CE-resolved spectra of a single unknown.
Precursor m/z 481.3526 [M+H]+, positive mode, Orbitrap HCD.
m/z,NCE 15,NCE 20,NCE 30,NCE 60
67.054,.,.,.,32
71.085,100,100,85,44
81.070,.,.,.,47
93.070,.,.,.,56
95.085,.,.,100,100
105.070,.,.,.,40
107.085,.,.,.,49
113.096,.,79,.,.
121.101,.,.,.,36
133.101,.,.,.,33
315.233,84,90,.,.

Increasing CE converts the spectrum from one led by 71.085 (C5H11+) to one led by 95.085 (C7H11+).
1. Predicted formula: C28H48O6
2. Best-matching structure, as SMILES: CC(C)C(C)C(O)C(O)C(C)C1CCC2C3COC(=O)C4CC(O)C(O)CC4(C)C3CCC12C
